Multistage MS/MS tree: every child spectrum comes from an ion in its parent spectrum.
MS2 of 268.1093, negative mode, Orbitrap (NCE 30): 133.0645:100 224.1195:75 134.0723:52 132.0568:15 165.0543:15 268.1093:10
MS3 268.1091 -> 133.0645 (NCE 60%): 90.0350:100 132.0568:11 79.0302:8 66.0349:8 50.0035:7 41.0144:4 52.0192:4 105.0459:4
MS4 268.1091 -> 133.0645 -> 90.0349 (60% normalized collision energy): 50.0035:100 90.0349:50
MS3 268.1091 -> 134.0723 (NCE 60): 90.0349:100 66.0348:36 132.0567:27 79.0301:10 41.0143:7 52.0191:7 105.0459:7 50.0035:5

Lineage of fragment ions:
C15H14N3O2- -(C8H7O2)-> C7H7N3- -(CH3N2)-> C6H4N-
C15H14N3O2- -(C8H6O2)-> C7H8N3-
adduct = [M-H]-
formula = C15H15N3O2
smiles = O=C(O)c1cccc(CNc2ncnc3c2CCC3)c1
